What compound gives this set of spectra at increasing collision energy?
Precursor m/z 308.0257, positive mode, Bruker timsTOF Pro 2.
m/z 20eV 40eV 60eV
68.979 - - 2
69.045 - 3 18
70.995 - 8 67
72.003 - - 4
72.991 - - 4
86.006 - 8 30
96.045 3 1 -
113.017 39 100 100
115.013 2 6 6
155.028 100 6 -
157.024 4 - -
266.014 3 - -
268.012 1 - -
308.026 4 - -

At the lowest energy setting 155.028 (C6H7N2OS+) is the base peak; at the highest, 113.017 (C4H5N2S+) is.
Adduct	[M+H]+
Fragments	155.028 C6H7N2OS+; 113.017 C4H5N2S+; 86.006 C3H4NS+
Formula	C13H10ClN3O2S
Smiles	CC(=O)Nc1nc(COc2ccc(C#N)c(Cl)c2)cs1
